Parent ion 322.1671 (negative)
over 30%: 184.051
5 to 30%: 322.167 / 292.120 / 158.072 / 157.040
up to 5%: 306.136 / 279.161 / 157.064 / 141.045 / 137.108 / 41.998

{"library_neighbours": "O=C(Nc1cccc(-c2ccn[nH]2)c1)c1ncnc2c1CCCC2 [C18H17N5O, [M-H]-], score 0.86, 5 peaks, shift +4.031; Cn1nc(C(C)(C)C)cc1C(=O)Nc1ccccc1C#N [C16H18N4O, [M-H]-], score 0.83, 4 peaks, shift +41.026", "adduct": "[M-H]-", "neutral_mass": "323.1746", "candidate_formulas": "C18H21N5O (-0.7 ppm), C18H29NS2 (+0.7 ppm), C17H25NO5 (+3.4 ppm); 11 CHNOPSFCl formulas within 5 ppm", "formula": "C18H21N5O", "smiles": "Cn1cc(C(=O)Nc2cccc(-c3cn[nH]c3)c2)c(C(C)(C)C)n1", "instrument": "Orbitrap ID-X", "collision_energy": "NCE 45%"}
